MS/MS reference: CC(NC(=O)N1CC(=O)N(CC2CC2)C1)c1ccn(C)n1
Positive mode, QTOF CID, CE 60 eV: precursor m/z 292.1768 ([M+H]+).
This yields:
+++ (> 30 %) | 109.076
++ (5–30 %) | 67.042 / 68.050 / 80.050 / 82.066 / 83.061
+ (≤ 5 %) | 81.045 / 93.045 / 94.054
Ion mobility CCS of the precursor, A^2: 175.5
